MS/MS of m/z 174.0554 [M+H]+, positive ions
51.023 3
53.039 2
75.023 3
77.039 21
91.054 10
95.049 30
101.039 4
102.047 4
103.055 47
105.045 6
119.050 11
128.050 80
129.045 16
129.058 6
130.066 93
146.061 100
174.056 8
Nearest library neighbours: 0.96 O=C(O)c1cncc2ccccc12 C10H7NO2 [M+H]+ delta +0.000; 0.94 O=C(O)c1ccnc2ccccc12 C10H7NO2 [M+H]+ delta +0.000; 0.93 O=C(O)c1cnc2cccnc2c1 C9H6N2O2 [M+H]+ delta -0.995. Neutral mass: 173.0477. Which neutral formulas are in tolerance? C10H7NO2 (+2.6 ppm), C5H10F3NS (-2.8 ppm), C7H8FNO3 (-4.0 ppm). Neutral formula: C10H7NO2. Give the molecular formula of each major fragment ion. 146.061 C9H8NO+; 130.066 C9H8N+; 129.058 C9H7N+; 128.050 C9H6N+; 77.039 C6H5+. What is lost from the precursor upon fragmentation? CO (carbon monoxide) to 146.061; CO2 (carbon dioxide) to 130.066; CH2O2 (formic acid (or H2O + CO)) to 128.050. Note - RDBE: 8. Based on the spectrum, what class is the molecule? Organoheterocyclic compounds > Quinolines and derivatives. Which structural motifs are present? carboxylic acid, benzene ring, pyridine. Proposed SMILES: c12ccccc1ncc(C(=O)O)c2. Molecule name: Quinoline-3-carboxylic acid. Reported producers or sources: Portulaca oleracea. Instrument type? Orbitrap ID-X. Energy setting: 60% (normalized).
